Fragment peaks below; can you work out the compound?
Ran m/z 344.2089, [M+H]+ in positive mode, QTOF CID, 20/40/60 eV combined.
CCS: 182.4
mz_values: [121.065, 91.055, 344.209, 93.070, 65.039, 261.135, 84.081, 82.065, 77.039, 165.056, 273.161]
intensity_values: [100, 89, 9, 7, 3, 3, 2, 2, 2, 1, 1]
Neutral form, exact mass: 343.2008. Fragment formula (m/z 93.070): C7H9+. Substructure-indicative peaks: 91.055 = benzyl/tropylium. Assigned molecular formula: C18H25N5O2. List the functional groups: amide, methoxy, secondary amine, benzene ring, piperidine. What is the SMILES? COc1ccccc1CN(C)C(=O)c1nnn(C2CCNCC2)c1C.
